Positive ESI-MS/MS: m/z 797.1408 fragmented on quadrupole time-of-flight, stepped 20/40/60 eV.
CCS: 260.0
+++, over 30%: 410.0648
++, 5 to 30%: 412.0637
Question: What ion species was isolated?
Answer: [2M+Na]+
Question: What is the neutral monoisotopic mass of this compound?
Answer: 387.0752
Question: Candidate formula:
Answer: C17H16F3NO4S
Question: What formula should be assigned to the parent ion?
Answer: C34H32F6N2NaO8S2+
